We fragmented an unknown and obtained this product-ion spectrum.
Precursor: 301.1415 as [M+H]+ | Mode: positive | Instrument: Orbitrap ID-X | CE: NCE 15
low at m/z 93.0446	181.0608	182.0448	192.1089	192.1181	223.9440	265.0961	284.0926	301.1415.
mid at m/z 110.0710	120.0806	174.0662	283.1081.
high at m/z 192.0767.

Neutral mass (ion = [M+H]+): 301.1415 - 1.0073 = 300.1342 Da.
Within 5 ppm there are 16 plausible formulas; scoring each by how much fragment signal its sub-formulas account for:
C11H17FN6O3 -1.3 ppm, 93%
C16H19F3O2 +1.7 ppm, 60%
C13H20F4O3 -2.1 ppm, 60%
C14H16N6O2 +2.5 ppm, 95%
C12H21N4O3P -3.0 ppm, 93%
Most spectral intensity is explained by C14H16N6O2; it sits at +2.5 ppm with RDBE 10.
My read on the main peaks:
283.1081 C14H13N5O2+, loss of H4N
192.0767 C9H10N3O2+, loss of C5H7N3
174.0662 C9H8N3O+, loss of C5H9N3O
110.0710 C5H8N3+, loss of C9H9N3O2
Our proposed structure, O=C(CCC(=O)NN=Cc1ccc[nH]1)NN=Cc1ccc[nH]1, matches the formula C14H16N6O2.
